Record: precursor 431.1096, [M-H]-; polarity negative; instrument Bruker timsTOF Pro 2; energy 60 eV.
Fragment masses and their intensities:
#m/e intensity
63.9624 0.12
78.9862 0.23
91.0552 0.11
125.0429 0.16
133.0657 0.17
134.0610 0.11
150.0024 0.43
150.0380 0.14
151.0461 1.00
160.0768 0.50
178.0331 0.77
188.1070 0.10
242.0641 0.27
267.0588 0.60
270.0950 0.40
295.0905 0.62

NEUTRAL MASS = 432.1177
PRECURSOR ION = C21H23N2O4S2-
FRAGMENTS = 295.0905 C17H15N2OS-, 178.0331 C9H8NOS-, 151.0461 C8H9NS-
FORMULA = C21H24N2O4S2
RDBE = 11
GROUPS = amide, benzene ring, thiophene
SMILES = Cc1ccc(C(=O)Nc2sc3c(c2C(=O)NC2CCS(=O)(=O)C2)CCCC3)cc1
NAME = N-(1,1-dioxo-1lambda6-thiolan-3-yl)-2-(4-methylbenzamido)-4,5,6,7-tetrahydro-1-benzothiophene-3-carboxamide
